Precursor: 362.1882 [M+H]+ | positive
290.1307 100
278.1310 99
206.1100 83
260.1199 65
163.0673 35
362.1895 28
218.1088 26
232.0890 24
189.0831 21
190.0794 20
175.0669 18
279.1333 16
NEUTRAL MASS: 361.1802
CANDIDATE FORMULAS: C19H24FN3O3 (+2.1 ppm), C19H27ClF3N (+7.0 ppm), C12H29F2N5OS2 (+7.7 ppm), C16H25F6NO (-8.6 ppm), C12H29FN3O6P (+8.6 ppm); 58 CHNOPSFCl formulas within 10 ppm
FORMULA: C19H24FN3O3
PRECURSOR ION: C19H25FN3O3+
SMILES: C(=O)(CCOC1CCOCC1)N1CCN(c2cccc(F)c2C#N)CC1
INSTRUMENT: Bruker timsTOF Pro 2
COLLISION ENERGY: 20/40/60 eV combined
CCS: 189.1
